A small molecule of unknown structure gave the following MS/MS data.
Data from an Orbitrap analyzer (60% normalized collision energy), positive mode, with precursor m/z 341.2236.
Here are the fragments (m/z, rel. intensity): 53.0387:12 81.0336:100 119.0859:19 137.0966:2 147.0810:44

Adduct [M+H]+ -> M = 341.2236 - 1.0073 = 340.2163 Da
Mass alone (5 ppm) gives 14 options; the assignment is C21H28N2O2, error +3.7 ppm, RDBE 9.
Peak-by-peak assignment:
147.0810 C10H11O+, loss of C11H18N2O
119.0859 C9H11+, loss of C12H18N2O2
81.0336 C5H5O+, loss of C16H24N2O
53.0387 C4H5+, loss of C17H24N2O2
Proposed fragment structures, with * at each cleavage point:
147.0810 *C(=O)c1c(C)cc(C)cc1C
119.0859 *c1c(C)cc(C)cc1C
81.0336 *Cc1ccco1
Annotation: C(c1ccco1)N1CCC(CNC(=O)c2c(C)cc(C)cc2C)CC1, C21H28N2O2
